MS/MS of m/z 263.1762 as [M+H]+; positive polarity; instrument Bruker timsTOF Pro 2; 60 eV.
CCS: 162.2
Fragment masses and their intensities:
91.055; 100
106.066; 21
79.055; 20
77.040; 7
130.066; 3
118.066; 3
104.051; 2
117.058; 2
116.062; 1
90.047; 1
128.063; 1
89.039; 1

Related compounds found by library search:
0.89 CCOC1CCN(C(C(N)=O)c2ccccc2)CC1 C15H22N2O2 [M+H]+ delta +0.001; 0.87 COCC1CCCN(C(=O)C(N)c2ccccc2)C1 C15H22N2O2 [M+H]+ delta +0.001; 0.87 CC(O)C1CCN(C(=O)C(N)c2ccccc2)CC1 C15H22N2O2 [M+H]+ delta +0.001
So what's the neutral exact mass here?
262.1681
Possible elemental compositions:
C12H23FN2O3 (-1.3 ppm), C15H22N2O2 (+3.0 ppm), C14H27ClO2 (-3.9 ppm), C10H23ClN6 (+6.3 ppm), C12H26N2O2S (-9.8 ppm); 8 CHNOPSFCl formulas within 10 ppm
What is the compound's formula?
C15H22N2O2
Parent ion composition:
C15H23N2O2+
Key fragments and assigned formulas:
130.066 C9H8N+, 106.066 C7H8N+, 91.055 C7H7+, 79.055 C6H7+, 77.040 C6H5+
Which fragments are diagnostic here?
91.055 = benzyl/tropylium, 77.040 = phenyl
Ring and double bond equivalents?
6
Anyone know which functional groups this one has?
amide, primary amine, benzene ring, morpholine
Write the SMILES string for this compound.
CCC1CN(C(=O)C(N)c2ccccc2)CC(C)O1
